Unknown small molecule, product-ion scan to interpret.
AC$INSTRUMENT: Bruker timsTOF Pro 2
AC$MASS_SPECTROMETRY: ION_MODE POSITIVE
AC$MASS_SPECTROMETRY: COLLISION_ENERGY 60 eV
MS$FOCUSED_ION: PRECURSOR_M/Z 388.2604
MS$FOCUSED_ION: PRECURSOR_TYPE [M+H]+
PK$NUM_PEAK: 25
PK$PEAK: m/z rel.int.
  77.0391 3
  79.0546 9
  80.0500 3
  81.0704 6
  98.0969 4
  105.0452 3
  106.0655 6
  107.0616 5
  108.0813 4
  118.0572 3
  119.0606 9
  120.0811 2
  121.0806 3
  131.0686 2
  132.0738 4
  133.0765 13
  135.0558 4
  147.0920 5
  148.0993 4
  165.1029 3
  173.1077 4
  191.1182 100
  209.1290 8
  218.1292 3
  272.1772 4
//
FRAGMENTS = 191.1182 C11H15N2O+; 133.0765 C8H9N2+; 119.0606 C7H7N2+; 81.0704 C6H9+; 79.0546 C6H7+
FORMULA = C22H33N3O3
GROUPS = amide, aniline nitrogen, pyridine, morpholine
SMILES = O=C(c1cc(N2CC(C)OC(C)C2)ccn1)N1CC(C)(C)OC2(CCCC2)C1
NAME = 9-[4-(2,6-dimethylmorpholin-4-yl)pyridine-2-carbonyl]-7,7-dimethyl-6-oxa-9-azaspiro[4.5]decane
